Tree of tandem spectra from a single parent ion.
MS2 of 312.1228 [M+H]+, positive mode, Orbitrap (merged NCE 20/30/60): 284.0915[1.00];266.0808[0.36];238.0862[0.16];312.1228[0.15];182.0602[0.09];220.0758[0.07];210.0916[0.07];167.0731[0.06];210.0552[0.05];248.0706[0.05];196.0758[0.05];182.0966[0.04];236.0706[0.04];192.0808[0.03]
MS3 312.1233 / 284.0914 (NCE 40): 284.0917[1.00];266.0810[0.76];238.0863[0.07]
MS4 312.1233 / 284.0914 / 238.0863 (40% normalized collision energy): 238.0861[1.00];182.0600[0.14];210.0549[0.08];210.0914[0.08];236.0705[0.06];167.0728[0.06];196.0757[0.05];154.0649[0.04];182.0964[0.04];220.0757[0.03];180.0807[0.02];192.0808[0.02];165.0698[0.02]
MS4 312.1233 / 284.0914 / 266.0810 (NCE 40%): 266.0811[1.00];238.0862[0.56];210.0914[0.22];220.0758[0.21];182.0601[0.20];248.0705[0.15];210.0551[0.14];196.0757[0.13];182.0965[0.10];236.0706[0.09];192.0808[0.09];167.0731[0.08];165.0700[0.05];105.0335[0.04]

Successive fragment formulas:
C18H18NO4+, minus C2H4 gives C16H14NO4+, minus CH2O2 gives C15H12NO2+
C18H18NO4+, minus C2H4 gives C16H14NO4+, minus H2O gives C16H12NO3+
formula	C18H17NO4
smiles	c1cccc(-n2c3c(cc(C(=O)OCC)c2=O)C(=O)CCC3)c1
